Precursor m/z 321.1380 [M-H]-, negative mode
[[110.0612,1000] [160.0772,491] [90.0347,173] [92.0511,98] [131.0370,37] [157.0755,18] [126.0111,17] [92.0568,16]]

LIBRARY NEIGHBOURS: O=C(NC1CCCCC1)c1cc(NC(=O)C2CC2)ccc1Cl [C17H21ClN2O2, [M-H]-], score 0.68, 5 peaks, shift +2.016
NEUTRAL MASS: 322.1448
FORMULA: C17H23ClN2O2
PRECURSOR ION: C17H22ClN2O2-
FRAGMENTS: 160.0772 C10H10NO-; 110.0612 C6H8NO-; 92.0511 C6H6N-; 90.0347 C6H4N-
SMILES: CCCC(=O)Nc1ccc(Cl)c(C(=O)NC2CCCCC2)c1
NAME: 5-butanamido-2-chloro-N-cyclohexylbenzamide
INSTRUMENT: Bruker timsTOF Pro 2
COLLISION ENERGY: 60 eV
CCS: 185.8
